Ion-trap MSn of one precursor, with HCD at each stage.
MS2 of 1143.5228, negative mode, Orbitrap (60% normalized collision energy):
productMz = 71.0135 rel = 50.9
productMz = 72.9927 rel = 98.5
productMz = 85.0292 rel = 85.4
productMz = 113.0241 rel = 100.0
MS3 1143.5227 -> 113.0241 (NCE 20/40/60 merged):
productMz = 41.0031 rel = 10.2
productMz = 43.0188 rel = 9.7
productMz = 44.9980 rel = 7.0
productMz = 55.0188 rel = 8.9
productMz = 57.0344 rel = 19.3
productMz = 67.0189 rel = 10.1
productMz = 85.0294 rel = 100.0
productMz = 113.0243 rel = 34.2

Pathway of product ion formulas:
C55H83O25- -(C50H78O22)-> C5H5O3-
- Anyone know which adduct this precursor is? [M-H]-
- What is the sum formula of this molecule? C55H84O25
- What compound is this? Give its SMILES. CC(=O)OC1C(C)OC(OC(=O)C23CCC(C)(C)CC2C2=CCC4C5(C)CC(O)C(OC6OC(C(=O)O)C(O)C(O)C6O)C(C)(C(=O)O)C5CCC4(C)C2(C)CC3)C(OC2OC(C)C(O)C(O)C2O)C1OC1OCC(O)(CO)C1O
